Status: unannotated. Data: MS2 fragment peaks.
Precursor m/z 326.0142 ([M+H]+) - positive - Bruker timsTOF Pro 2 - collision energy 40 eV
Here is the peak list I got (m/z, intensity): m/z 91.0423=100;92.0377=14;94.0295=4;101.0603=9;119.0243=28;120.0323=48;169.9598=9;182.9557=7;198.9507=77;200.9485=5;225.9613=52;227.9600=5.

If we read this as [M+H]+, the neutral should be 326.0142 - 1.0073 = 325.0069 Da.
Elemental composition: C12H12BrN3O3, +2.2 ppm, RDBE 8.
Explained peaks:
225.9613 C7H5BrN3O+, loss of C5H8O2
120.0323 C6H4N2O+, loss of C6H9BrNO2
119.0243 C6H3N2O+, loss of C6H10BrNO2
101.0603 C5H9O2+, loss of C7H4BrN3O
92.0377 C5H4N2+, loss of C7H9BrNO3
What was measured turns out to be COC1(c2nnc(-c3ccncc3Br)o2)CCOC1, i.e. C12H12BrN3O3.
